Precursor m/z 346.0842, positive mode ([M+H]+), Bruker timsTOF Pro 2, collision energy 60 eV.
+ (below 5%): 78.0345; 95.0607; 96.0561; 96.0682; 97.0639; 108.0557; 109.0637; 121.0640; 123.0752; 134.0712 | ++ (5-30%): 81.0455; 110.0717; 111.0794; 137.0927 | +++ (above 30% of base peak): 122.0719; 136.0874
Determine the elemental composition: C14H14F3N3O2S. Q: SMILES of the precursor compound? Cn1c(CS(=O)(=O)c2cccc(C(F)(F)F)c2)nnc1C1CC1.
